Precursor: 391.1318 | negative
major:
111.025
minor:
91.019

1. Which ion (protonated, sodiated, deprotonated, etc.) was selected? [M+HCOO]-
2. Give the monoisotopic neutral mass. 346.1329
3. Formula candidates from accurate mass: C12H25Cl2FN4O2 (-0.8 ppm), C18H19FN2O4 (+2.1 ppm), C11H24F2N4O2S2 (+7.9 ppm); 80 CHNOPSFCl formulas within 10 ppm
4. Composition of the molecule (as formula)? C18H19FN2O4
5. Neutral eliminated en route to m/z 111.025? C13H16N2O5
6. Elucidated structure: O=C(NCCOc1cccc(F)c1)C1CC(=O)N(Cc2ccco2)C1
7. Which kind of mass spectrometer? Bruker timsTOF Pro 2
8. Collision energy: stepped 20/40/60 eV
9. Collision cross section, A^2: 195.6
